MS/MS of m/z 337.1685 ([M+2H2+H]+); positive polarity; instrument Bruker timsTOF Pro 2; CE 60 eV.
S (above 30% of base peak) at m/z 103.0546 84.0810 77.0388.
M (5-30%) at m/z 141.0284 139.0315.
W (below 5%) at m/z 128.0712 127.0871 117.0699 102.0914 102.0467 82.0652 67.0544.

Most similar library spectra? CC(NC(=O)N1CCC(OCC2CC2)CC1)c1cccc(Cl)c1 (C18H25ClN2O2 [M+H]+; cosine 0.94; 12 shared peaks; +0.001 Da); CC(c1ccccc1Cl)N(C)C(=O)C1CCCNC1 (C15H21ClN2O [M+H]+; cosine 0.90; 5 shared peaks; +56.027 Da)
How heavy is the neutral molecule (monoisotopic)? 332.1307
Formulas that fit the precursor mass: C16H20N4O2S (-2.3 ppm), C10H25ClN4O4S (+4.3 ppm), C24H16N2 (-4.3 ppm), C11H26ClFN4S2 (+8.4 ppm), C19H24OS2 (+9.2 ppm); 68 CHNOPSFCl formulas within 10 ppm
Which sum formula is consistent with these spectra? C16H20N4O2S
Identify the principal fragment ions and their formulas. 103.0546 C8H7+; 84.0810 C5H10N+; 77.0388 C6H5+
Identify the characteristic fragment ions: 77.0388 = phenyl
Substructures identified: aniline nitrogen, sulfonamide, benzene ring, pyridine
Give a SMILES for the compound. N1(C)CC(CNc2ncccc2S(N)(=O)=O)Cc2ccccc21
